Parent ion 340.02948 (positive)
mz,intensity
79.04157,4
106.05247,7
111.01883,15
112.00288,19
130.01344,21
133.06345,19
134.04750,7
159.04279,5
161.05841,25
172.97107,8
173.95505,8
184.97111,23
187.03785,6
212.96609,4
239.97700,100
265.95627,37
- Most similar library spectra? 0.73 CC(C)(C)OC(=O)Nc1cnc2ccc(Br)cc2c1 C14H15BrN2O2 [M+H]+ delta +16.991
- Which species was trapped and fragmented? [M+H]+
- From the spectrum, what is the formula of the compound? C13H14BrN3O3
- Please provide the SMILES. CCOc1nc(C(=O)N(CC)c2ccc(Br)cn2)co1
- Instrument: Orbitrap ID-X
- Energy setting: 60% (normalized)
